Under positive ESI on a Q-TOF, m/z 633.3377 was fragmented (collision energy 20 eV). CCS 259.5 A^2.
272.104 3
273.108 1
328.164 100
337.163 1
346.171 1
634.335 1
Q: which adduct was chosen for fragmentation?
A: [2M+Na]+
Q: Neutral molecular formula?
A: C16H23N3O3
Q: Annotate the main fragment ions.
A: 328.164 C16H23N3NaO3+
Q: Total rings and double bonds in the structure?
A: 7
